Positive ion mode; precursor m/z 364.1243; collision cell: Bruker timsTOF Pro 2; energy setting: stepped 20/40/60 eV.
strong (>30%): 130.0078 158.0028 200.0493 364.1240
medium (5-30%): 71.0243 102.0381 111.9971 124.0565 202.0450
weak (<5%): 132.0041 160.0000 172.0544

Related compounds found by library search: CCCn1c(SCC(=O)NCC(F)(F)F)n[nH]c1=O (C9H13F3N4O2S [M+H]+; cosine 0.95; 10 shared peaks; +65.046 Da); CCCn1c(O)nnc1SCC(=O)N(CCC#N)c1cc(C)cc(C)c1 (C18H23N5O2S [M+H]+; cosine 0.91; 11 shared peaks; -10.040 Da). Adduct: [M+H]+. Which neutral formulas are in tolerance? C11H21F3N3O5P (-0.2 ppm), C16H18FN5O2S (+1.4 ppm), C11H22FNO11 (-1.8 ppm), C14H20F2N3O4P (+3.0 ppm), C13H28ClFNO3PS (-8.2 ppm); 96 CHNOPSFCl formulas within 10 ppm. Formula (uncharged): C16H18FN5O2S. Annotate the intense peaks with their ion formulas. 172.0544 C6H10N3OS+, 124.0565 C7H7FN+. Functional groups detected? amide, nitrile, thioether, benzene ring, aryl fluoride. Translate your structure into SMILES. CCCn1c(O)nnc1SCC(=O)N(CCC#N)c1ccccc1F.
